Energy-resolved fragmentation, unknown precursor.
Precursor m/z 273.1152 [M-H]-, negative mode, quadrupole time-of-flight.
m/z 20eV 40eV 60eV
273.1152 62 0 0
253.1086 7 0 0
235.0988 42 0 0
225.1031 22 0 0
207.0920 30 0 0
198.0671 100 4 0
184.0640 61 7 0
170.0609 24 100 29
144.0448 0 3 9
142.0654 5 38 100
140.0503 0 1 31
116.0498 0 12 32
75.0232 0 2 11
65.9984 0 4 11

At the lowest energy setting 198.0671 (C11H8N3O-) is the base peak; at the highest, 142.0654 (C10H8N-) is.
Formula	C14H15FN4O
Smiles	C1CC1N(Cc1ccccc1F)C(=O)c1n[nH]nc1C
